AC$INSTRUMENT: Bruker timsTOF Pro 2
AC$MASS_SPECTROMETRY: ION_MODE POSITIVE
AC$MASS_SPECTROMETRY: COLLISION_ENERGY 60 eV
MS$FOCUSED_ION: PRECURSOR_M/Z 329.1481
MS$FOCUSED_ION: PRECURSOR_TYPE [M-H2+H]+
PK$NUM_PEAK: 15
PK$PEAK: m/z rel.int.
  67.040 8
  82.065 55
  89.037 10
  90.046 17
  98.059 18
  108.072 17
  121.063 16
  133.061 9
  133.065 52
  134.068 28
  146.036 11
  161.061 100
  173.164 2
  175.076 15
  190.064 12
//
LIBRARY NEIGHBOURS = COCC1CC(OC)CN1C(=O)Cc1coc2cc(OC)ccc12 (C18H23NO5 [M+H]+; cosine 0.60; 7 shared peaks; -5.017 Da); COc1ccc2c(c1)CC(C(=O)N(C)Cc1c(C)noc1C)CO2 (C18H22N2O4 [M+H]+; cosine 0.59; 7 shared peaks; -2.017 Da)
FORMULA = C18H22N2O4
FRAGMENTS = 161.061 C10H9O2+, 133.065 C9H9O+, 82.065 C5H8N+
GROUPS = amide; methoxy; secondary amine; benzene ring; morpholine; pyrrolidine; furan
SMILES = COc1ccc2c(CC(=O)N3CCOC4(CCNC4)C3)coc2c1
